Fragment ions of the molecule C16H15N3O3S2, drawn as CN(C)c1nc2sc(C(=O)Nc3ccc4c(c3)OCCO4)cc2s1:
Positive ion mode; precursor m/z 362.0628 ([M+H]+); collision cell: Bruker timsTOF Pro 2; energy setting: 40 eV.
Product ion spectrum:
Dominant, >30%	183.0052 [C7H7N2S2+] / 211.0002 [C8H7N2OS2+]
Intermediate, 5-30%	185.0209 [C7H9N2S2+] / 196.9843 [C7H5N2OS2+] / 212.9959
Minor, <5%	88.0217 / 150.0558 [C8H8NO2+] / 151.0623 / 169.9972 [C6H6N2S2+] / 185.0014 / 362.0629 [C16H16N3O3S2+]
